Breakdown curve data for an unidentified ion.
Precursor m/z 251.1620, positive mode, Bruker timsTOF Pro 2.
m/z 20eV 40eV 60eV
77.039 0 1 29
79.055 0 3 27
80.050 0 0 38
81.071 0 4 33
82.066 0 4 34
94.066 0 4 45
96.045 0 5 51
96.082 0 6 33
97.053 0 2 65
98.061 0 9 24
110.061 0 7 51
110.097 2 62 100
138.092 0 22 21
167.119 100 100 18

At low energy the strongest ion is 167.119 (C9H15N2O+), but at high energy 110.097 (C7H12N+) outgrows it.
Adduct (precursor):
[M+H]+
State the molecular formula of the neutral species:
C11H18N6O
Connectivity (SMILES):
n1nnn(C)c1CN1CCCC2C(=O)N(C)CC21
